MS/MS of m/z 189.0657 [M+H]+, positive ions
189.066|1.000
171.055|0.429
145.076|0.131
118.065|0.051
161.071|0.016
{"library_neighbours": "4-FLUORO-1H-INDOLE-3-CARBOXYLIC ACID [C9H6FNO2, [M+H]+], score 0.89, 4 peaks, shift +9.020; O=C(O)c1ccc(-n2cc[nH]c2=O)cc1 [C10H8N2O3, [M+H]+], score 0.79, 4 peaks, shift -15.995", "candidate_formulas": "C10H8N2O2 (-0.8 ppm), C7H12ClF3 (+2.5 ppm), C5H9ClN6 (+3.7 ppm)", "formula": "C10H8N2O2", "class": "Azoles", "groups": "carboxylic acid, benzene ring, pyrazole", "smiles": "O=C(O)c1ccnn1-c1ccccc1", "instrument": "Orbitrap ID-X", "collision_energy": "20% (normalized)"}
